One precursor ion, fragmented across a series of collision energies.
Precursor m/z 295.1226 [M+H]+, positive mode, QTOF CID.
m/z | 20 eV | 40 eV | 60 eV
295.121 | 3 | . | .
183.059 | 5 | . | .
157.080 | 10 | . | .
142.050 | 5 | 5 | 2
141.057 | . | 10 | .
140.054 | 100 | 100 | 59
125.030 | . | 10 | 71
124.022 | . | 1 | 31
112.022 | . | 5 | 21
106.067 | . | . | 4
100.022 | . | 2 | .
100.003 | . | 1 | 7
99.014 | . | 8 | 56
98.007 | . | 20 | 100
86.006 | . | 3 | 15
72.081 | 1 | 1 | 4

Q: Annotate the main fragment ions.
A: 140.054 C7H10NS+, 125.030 C6H7NS+, 124.022 C6H6NS+, 112.022 C5H6NS+, 86.006 C3H4NS+
Q: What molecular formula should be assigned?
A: C13H18N4O2S
Q: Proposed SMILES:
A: CCC(C)(NC(=O)Nc1c(C)noc1C)c1nccs1
